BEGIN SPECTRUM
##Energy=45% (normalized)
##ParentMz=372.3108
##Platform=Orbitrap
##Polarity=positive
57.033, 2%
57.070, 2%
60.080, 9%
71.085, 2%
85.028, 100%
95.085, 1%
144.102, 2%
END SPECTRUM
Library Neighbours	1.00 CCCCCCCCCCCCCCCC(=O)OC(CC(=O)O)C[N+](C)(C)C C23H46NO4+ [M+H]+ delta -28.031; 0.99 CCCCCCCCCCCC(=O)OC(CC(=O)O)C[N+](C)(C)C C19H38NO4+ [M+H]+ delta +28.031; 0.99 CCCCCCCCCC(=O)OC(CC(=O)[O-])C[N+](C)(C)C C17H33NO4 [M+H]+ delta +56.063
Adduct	[M]+
Formula	C21H42NO4+
Np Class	Fatty acids > Fatty esters
Groups	carboxylic acid; ester; quaternary ammonium; long alkyl chain
Smiles	CCCCCCCCCCCCCC(=O)OC(CC(=O)O)C[N+](C)(C)C
Name	Tetradecanoylcarnitine
Main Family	Hominidae
